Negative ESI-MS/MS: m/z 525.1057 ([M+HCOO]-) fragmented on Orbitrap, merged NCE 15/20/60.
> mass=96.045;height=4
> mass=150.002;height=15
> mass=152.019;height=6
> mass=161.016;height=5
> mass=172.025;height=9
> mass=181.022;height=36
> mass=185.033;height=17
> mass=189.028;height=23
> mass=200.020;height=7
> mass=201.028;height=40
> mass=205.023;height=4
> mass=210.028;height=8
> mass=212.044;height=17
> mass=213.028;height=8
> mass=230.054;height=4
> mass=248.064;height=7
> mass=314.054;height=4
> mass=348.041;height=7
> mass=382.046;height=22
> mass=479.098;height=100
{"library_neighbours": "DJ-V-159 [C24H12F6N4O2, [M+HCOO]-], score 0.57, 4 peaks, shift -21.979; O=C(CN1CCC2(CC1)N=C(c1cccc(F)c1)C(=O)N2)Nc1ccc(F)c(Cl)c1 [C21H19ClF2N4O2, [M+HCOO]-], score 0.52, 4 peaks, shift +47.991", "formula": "C21H19F3N4O4S", "fragments": "212.044 C9H5F3N3-; 205.023 C7H4F3N2O2-; 150.002 C7H4NOS-; 96.045 C5H6NO-", "smiles": "Cc1cc(CSc2ccccc2C(=O)NCCNc2ccc(C(F)(F)F)cc2[N+](=O)[O-])on1"}
